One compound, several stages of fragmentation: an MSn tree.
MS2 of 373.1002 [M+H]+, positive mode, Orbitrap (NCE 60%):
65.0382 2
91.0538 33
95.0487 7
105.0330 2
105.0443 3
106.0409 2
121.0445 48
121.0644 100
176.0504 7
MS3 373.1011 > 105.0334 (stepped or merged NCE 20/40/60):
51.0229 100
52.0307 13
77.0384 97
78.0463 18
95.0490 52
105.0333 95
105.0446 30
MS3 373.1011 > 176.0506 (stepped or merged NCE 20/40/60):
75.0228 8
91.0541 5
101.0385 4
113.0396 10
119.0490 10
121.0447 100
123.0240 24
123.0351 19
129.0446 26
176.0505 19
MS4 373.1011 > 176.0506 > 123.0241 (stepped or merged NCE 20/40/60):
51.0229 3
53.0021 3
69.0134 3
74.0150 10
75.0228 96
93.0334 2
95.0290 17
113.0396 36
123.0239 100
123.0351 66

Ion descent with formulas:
C19H18FN2O3S+ -(C12H13FN2O2S)-> C7H5O+
Which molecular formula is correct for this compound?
C19H17FN2O3S
Elucidated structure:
COc1cccc(CNC(=O)CSc2ncc(-c3ccc(F)cc3)o2)c1
